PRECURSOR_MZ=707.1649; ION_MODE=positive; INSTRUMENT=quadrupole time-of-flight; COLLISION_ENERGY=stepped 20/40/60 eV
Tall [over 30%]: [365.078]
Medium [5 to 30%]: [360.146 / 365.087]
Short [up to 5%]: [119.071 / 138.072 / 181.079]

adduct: [2M+Na]+
formula: C14H18N2O6S
groups: carboxylic acid, amide, sulfonamide, benzene ring, morpholine
smiles: CC1(C)CN(S(=O)(=O)c2ccc(C(N)=O)cc2)C(C(=O)O)CO1
